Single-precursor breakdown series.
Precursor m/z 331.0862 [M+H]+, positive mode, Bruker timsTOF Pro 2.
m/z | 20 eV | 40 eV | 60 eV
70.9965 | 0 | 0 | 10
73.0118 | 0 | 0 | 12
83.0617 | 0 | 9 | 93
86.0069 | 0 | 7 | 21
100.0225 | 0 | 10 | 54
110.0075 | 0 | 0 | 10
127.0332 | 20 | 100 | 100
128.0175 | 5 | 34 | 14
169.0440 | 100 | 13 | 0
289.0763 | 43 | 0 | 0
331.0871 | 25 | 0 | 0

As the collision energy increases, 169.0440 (C7H9N2OS+) gives way to 127.0332 (C5H7N2S+) as the dominant ion.
- Composition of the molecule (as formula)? C15H14N4O3S
- Enter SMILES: CC(=O)N(C)c1nc(Cn2c(-c3ccccc3)noc2=O)cs1
